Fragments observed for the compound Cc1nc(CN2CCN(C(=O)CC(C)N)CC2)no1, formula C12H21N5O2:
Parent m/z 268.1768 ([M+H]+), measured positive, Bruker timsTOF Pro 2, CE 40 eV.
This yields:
peaks = [(68.0493, 0.02), (70.0291, 0.03), (70.0651, 0.12), (82.0648, 0.04), (83.0604, 0.03), (84.0445, 0.04), (84.0683, 0.05), (86.0594, 0.06), (97.0762, 0.06), (98.0838, 0.02), (99.0921, 1.00), (101.1079, 0.11), (112.0760, 0.16), (124.0874, 0.03), (125.0715, 0.11), (138.0913, 0.03), (141.1029, 0.31), (167.0928, 0.06), (167.1180, 0.06), (183.1236, 0.03)]
CCS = 163.6
